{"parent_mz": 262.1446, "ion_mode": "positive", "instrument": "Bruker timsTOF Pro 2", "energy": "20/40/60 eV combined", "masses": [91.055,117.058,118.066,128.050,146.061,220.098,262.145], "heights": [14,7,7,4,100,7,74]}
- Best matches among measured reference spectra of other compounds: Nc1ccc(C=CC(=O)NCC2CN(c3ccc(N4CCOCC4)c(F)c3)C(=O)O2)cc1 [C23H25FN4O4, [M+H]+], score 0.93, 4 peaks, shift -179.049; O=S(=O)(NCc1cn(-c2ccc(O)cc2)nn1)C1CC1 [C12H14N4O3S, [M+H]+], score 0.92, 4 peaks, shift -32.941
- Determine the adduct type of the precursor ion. [M+H]+
- Formula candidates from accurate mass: C12H20FNO4 (-1.2 ppm), C15H19NO3 (+3.2 ppm), C8H16FN7O2 (+9.1 ppm), C12H23NO3S (-9.7 ppm); 10 CHNOPSFCl formulas within 10 ppm
- What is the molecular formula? C15H19NO3
- Present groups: alcohol; benzene ring; pyridine
- Any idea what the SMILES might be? c1(OCC(O)COC(C)C)cnc2ccccc2c1
